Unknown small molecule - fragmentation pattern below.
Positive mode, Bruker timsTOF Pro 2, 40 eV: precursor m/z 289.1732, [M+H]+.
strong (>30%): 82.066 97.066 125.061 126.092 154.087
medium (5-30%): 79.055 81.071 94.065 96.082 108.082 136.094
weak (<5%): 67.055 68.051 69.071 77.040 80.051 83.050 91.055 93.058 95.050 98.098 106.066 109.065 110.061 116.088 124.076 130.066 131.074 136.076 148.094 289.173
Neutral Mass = 288.1649
Fragments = 126.092 C7H12NO+; 125.061 C7H9O2+; 97.066 C6H9O+
Formula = C14H22F2N2O2
Rdbe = 4
Smiles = O=C(N1CCCC(F)(F)CC1)C12CNCC1CCOC2
